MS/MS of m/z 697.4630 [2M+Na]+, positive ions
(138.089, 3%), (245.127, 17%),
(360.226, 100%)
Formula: C18H31N3O3
Precursor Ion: C36H62N6NaO6+
Rdbe: 5
Smiles: O=C(C1CCCCC1)N1CCC(NC(=O)N2CCCC2CCO)C1
Instrument: Bruker timsTOF Pro 2
Collision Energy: 40 eV
Ccs: 274.9
